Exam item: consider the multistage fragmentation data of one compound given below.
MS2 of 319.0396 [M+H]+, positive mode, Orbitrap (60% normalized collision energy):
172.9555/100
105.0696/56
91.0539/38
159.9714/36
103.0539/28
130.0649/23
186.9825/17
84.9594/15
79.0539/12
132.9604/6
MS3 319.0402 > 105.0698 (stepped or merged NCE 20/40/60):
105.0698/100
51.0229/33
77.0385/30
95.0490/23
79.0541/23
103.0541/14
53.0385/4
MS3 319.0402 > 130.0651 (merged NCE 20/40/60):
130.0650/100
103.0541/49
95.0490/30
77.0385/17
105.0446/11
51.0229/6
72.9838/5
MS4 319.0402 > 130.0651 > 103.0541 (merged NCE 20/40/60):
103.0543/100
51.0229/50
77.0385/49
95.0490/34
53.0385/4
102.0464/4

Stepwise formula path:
C16H13Cl2N2O+ -(C8H4Cl2N2O)-> C8H9+
Question: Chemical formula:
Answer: C16H12Cl2N2O
Question: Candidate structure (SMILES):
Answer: Clc1ccc(-c2nnc(CCc3ccccc3)o2)c(Cl)c1
